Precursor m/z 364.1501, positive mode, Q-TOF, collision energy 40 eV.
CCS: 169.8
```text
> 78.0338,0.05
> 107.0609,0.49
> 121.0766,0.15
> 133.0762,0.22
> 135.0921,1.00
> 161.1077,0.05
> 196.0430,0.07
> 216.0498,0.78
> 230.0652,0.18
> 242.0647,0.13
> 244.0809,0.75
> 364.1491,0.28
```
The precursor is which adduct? [M+H]+
Q: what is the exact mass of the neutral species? 363.1419
Formula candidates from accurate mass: C12H28Cl2FN5S (+0.5 ppm), C13H25F4N3S2 (+0.6 ppm), C16H16F3N7 (+2.5 ppm), C10H21N9O4S (-2.5 ppm), C10H21F4N7OS (-10.0 ppm); 84 CHNOPSFCl formulas within 10 ppm
Molecular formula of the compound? C16H16F3N7
Fragmentation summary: 244.0809 C9H9F3N5+, 216.0498 C7H5F3N5+, 135.0921 C8H11N2+
Total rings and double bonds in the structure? 11
SMILES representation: n1c(C(F)(F)F)nc(N2CCCN(c3ccccn3)CC2)c2nc[nH]c12
